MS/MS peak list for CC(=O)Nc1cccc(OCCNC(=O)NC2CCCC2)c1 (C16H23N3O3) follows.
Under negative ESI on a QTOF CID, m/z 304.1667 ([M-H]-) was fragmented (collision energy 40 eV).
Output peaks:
high (>30%): [150.056 [C8H8NO2-]	108.046 [C6H6NO-]]
mid (5-30%): [149.048 [C8H7NO2-]	134.024 [C7H4NO2-]]
low (<5%): [193.098 [C10H13N2O2-]]
